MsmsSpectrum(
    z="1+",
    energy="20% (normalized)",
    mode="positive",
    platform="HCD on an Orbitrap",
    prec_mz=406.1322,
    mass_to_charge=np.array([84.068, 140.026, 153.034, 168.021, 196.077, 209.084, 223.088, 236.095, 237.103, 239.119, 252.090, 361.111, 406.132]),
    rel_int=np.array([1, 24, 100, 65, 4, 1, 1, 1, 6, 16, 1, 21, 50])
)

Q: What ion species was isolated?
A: [M+H]+
Q: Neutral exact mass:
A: 405.1255
Q: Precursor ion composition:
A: C20H22ClFN3O3+
Q: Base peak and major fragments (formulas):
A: 361.111 C19H19ClFN2O2+; 239.119 C12H16FN2O2+; 168.021 C8H7ClNO+; 153.034 C8H6FO2+; 140.026 C7H7ClN+
Q: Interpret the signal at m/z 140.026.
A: C7H7ClN+
Q: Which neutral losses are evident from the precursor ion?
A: CH3NO (formamide (or NH3 + CO)) to 361.111
Q: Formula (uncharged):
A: C20H21ClFN3O3
Q: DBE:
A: 11
Q: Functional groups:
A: amide, methoxy, tertiary amine, benzene ring, piperazine, aryl fluoride, aryl chloride
Q: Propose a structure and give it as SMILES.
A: COc1ccc(F)cc1C(=O)N1CCN(C(C(N)=O)c2ccc(Cl)cc2)CC1
